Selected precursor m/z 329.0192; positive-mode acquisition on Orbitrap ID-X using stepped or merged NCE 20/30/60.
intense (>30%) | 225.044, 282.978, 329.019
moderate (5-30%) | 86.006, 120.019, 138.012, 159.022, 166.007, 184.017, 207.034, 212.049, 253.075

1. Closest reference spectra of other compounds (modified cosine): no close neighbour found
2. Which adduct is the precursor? [M+H]+
3. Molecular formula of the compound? C11H12N4O2S3
4. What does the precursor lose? C2H6O (ethanol) to 282.978
5. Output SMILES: CCOC(=O)c1cnc(SC)nc1Sc1nnc(C)s1
